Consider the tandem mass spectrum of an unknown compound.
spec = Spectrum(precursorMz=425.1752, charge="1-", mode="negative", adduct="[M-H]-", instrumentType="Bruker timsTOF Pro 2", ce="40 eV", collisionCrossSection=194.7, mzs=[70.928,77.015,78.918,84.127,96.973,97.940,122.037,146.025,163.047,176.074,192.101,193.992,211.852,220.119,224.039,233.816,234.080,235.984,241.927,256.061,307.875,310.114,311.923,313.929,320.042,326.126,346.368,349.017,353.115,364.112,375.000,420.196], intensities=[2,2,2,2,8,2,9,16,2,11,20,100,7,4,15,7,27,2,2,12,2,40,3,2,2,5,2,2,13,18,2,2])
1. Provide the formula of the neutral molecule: C20H30N2O6S
2. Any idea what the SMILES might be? CCC(=O)NCc1cc(S(=O)(=O)N2CC(C)(C)OC3(CCOC3)C2)ccc1OC
